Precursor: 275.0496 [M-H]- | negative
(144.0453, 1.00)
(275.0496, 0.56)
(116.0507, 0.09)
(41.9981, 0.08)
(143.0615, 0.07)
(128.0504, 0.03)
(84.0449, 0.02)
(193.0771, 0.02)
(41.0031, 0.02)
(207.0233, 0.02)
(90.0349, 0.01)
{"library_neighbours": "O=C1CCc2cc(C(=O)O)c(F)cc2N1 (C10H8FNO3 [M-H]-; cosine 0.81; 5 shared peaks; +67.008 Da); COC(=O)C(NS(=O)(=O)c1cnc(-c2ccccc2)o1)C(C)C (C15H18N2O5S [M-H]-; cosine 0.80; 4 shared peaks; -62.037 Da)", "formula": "C13H12N2O3S", "fragments": "128.0504 C9H6N-; 41.9981 CNO-", "smiles": "O=C(NS(=O)(=O)c1cccc2ncccc12)C1CC1", "instrument": "Orbitrap ID-X, MSn scans merged into one pseudo-MS2", "collision_energy": "NCE 20/40/45/60 merged"}
